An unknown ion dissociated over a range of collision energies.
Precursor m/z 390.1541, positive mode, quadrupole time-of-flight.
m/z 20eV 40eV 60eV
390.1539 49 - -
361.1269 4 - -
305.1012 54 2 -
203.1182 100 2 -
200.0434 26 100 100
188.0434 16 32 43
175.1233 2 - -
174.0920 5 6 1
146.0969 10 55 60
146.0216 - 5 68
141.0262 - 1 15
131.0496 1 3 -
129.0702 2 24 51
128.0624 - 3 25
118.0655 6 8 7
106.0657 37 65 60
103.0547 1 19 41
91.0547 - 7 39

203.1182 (C12H15N2O+) dominates at low energy and 200.0434 (C8H5F3N3+) at high energy.
1. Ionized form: [M+H]+
2. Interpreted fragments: 305.1012 C15H12F3N4+, 203.1182 C12H15N2O+, 200.0434 C8H5F3N3+, 188.0434 C7H5F3N3+, 146.0969 C10H12N+, 106.0657 C7H8N+, 103.0547 C8H7+, 91.0547 C7H7+
3. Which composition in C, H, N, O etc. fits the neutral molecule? C19H18F3N5O
4. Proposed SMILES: O=C(NC1CC1)C(NCc1nnc2ccc(C(F)(F)F)cn12)c1ccccc1
5. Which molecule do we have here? N-cyclopropyl-2-phenyl-2-({[6-(trifluoromethyl)-[1,2,4]triazolo[4,3-a]pyridin-3-yl]methyl}amino)acetamide
